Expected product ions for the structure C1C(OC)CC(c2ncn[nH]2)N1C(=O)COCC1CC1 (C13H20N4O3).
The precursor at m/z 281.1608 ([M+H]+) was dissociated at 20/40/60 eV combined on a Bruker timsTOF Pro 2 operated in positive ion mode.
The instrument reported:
74.0606 ... 5 C3H8NO+
100.0762 ... 6 C5H10NO+
120.0562 ... 24 C6H6N3+
124.0875 ... 3 C6H10N3+
132.0661 ... 19 C5H10NO3+
137.0830 ... 13 C6H9N4+
169.1089 ... 33 C7H13N4O+
181.1088 ... 10 C8H13N4O+
195.0886 ... 4 C8H11N4O2+
209.1040 ... 18 C9H13N4O2+
227.1144 ... 100 C9H15N4O3+
281.1614 ... 27 C13H21N4O3+
Collision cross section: 163.9
